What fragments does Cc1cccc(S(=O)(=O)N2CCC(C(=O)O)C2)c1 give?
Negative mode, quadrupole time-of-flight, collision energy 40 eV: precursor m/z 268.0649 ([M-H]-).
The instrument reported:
-----
91.054, 0.07 C7H7-
106.065, 0.11
155.017, 1.00 C7H7O2S-
170.028, 0.32 C7H8NO2S-
224.075, 0.08 C11H14NO2S-
-----
